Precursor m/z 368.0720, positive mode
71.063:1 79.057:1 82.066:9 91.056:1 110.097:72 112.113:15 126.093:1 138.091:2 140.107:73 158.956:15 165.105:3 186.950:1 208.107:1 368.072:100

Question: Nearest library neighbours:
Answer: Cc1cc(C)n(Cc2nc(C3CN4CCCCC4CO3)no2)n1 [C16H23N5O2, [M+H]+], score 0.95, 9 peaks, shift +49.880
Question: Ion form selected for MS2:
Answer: [M+H]+
Question: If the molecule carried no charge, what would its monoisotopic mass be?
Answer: 367.0644
Question: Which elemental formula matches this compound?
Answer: C14H18BrN5O2
Question: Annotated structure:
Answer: Brc1cnn(Cc2nc(C3CN4CCCCC4CO3)no2)c1
Question: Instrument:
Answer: Bruker timsTOF Pro 2
Question: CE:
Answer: 20/40/60 eV combined
Question: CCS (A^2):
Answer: 185.9
